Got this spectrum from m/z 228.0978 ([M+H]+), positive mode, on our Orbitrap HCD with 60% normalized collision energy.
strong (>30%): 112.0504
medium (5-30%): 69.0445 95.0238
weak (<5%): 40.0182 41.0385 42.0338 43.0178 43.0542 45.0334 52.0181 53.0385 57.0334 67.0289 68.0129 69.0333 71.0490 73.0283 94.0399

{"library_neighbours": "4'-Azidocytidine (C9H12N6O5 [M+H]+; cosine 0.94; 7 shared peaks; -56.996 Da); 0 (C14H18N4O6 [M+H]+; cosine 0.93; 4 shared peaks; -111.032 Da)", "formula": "C9H13N3O4", "fragments": "112.0504 C4H6N3O+, 95.0238 C4H3N2O+, 69.0445 C3H5N2+", "class": "Nucleosides, nucleotides, and analogues > Pyrimidine nucleosides > Pyrimidine 2-deoxyribonucleosides", "smiles": "Nc1ccn(C2CC(O)C(CO)O2)c(=O)n1"}
